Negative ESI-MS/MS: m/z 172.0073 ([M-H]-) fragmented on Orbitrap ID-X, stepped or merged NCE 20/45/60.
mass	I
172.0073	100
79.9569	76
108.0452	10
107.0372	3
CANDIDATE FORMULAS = C6H7NO3S (-0.5 ppm), C4H9F2NS2 (+0.7 ppm), C4HF2N5O (-2.0 ppm)
FORMULA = C6H7NO3S
FRAGMENTS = 79.9569 O3S-
CLASS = Benzene and substituted derivatives / Benzenesulfonic acids and derivatives
GROUPS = aniline nitrogen; sulfonic acid; benzene ring
NAME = 2-Aminobenzenesulfonic acid
SMILES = Nc1ccccc1S(=O)(=O)O
